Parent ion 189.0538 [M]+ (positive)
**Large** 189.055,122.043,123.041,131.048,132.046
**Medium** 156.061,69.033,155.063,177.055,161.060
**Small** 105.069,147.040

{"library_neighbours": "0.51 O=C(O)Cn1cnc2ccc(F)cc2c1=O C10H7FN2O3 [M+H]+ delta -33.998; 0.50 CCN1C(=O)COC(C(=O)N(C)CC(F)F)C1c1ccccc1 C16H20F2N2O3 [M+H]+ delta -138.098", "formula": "C9H7N3O2", "instrument": "Orbitrap ID-X", "collision_energy": "NCE 20%"}
